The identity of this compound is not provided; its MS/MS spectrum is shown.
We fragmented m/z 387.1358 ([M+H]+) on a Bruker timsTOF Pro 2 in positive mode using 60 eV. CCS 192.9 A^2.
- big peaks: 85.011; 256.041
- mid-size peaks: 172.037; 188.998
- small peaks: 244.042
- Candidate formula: C18H21F3N2O2S
- Give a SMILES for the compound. COC1CC(CO)N(Cc2sc(-c3ccc(C(F)(F)F)cc3)nc2C)C1
